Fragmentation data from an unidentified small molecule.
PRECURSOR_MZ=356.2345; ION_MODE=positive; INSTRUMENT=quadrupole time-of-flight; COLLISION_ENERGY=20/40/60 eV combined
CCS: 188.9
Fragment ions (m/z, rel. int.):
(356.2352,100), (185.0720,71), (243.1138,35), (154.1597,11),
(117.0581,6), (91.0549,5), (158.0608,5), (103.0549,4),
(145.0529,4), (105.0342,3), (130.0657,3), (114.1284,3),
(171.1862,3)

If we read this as [M+H]+, the neutral should be 356.2345 - 1.0073 = 355.2272 Da.
Neutral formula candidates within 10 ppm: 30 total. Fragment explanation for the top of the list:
C21H29N3O2 +3.5 ppm, 100%
C11H27F2N9O2 +4.6 ppm, 38%
C16H30ClN7 +5.9 ppm, 95%
Formula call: C21H29N3O2 | +3.5 ppm | RDBE 9
Taking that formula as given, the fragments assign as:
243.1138 C14H15N2O2+, loss of C7H15N
185.0720 C11H9N2O+, loss of C10H21NO
158.0608 C10H8NO+, loss of C11H22N2O
154.1597 C10H20N+, loss of C11H10N2O2
145.0529 C9H7NO+, loss of C12H23N2O
117.0581 C8H7N+, loss of C13H23N2O2
91.0549 C7H7+, loss of C14H23N3O2
Fragment-to-structure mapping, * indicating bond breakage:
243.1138 *CC(C)NC(=O)Cc1cc(-c2ccccc2)on1
158.0608 *Cc1cc(-c2ccccc2)on1
154.1597 *C(C)CN1CC(C)CC(C)C1
145.0529 *c1cc(-c2ccccc2)on1
Answer: C21H29N3O2, CC1CC(C)CN(CC(C)NC(=O)Cc2cc(-c3ccccc3)on2)C1
